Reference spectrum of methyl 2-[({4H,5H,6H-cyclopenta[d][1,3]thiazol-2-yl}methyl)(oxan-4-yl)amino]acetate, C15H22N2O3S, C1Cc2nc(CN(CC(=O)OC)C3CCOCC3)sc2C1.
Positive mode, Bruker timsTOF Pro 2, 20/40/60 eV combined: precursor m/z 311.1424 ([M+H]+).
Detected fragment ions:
Strong, > 30 % at m/z 138.0379.
Medium, 5–30 % at m/z 97.0110, 140.0343, 311.1433.
Weak, ≤ 5 % at m/z 174.1131, 111.0268, 94.0655.
Collision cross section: 173.5
